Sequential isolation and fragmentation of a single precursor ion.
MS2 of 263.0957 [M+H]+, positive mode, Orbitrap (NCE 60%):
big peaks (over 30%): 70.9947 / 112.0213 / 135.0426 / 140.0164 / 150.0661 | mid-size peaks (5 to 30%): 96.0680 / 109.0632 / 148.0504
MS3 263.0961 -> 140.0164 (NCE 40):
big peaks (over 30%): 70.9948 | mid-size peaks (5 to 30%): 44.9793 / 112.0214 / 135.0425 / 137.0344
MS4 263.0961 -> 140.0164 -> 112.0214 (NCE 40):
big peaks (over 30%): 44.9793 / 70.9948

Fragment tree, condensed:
C12H15N4OS+ -(C6H9N3)-> C6H6NOS+ -(CO)-> C5H6NS+
- Which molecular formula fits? C12H14N4OS
- Give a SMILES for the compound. CNc1ccc(NC(=O)c2sc(C)nc2C)cn1
